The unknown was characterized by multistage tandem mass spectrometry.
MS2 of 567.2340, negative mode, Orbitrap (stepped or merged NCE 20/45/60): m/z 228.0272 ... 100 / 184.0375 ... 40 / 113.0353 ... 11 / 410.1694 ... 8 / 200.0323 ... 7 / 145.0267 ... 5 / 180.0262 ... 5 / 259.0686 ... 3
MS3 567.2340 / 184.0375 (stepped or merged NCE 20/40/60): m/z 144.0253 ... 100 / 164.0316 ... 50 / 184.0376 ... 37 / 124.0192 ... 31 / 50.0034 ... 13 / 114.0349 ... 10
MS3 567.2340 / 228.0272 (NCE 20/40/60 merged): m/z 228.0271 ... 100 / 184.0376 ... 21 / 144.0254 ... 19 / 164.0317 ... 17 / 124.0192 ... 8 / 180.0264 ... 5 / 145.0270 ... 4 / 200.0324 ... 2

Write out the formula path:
C29H30F3N6O3-, minus C20H25N5O3 gives C9H5F3N-
What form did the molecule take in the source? [M-H]-
Q: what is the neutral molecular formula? C29H31F3N6O3
SMILES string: O=C(NCC(=O)N1CCC(NC2CCC(O)(c3ccc(-c4ncccn4)cn3)CC2)C1)c1cccc(C(F)(F)F)c1
